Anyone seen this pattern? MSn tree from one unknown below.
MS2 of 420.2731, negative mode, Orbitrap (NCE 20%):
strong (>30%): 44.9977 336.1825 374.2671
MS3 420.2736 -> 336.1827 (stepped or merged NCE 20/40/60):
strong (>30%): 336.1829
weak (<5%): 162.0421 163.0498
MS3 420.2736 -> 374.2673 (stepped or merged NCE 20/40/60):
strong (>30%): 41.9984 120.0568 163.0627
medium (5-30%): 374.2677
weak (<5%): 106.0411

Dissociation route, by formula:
C20H34N7O3- -(CH2O2)-> C19H32N7O-
Q: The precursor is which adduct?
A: [M+HCOO]-
Q: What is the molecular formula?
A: C19H33N7O
Q: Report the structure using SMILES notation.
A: CC(C)N1CCN(C2CCN(C(=O)NC3CCc4ncnn4C3)CC2)CC1
